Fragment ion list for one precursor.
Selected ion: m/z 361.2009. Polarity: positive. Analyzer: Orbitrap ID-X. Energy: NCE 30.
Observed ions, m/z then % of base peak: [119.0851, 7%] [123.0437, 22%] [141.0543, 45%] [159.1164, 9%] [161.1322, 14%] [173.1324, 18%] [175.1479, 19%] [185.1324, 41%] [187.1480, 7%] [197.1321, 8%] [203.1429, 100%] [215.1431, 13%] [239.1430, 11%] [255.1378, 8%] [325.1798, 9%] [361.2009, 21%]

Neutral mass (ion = [M+H]+): 361.2009 - 1.0073 = 360.1936 Da.
Candidates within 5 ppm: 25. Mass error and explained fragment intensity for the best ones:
C21H28O5 -0.1 ppm, 97%
C14H28N6O3S -2.0 ppm, 84%
C15H29N4O4P +2.7 ppm, 82%
C14H25FN6O4 +4.1 ppm, 85%
Final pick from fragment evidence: C21H28O5, at -0.1 ppm, RDBE 8.
Can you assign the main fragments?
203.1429 C14H19O+, loss of C7H10O4
185.1324 C14H17+, loss of C7H12O5
175.1479 C13H19+, loss of C8H10O5
173.1324 C13H17+, loss of C8H12O5
161.1322 C12H17+, loss of C9H12O5
141.0543 C7H9O3+, loss of C14H20O2
123.0437 C7H7O2+, loss of C14H22O3
Fragment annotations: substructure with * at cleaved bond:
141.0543 *CC1=C(O*)OC(C)CC1=O
123.0437 *CC1=C(*)OC(C)CC1=O
Classification: Organoheterocyclic compounds > Naphthopyrans
Final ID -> CC1CC(=O)C2=C(O1)OC1(C)CCC3C(C)(C)C4OC4C(=O)C3(C)C1C2 | C21H28O5
